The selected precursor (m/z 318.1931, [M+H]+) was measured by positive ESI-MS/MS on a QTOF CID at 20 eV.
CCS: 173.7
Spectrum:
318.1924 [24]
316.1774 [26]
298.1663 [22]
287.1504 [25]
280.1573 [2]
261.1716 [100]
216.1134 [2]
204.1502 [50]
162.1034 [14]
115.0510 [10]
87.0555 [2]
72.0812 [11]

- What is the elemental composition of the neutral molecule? C16H23N5O2
- What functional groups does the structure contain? amide; tertiary amine; urea; benzene ring; indole
- Canonical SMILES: CNC(=O)NCC(=O)Nc1ccc2ccn(CCN(C)C)c2c1
- Which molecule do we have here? N-{1-[2-(dimethylamino)ethyl]-1H-indol-6-yl}-2-[(methylcarbamoyl)amino]acetamide
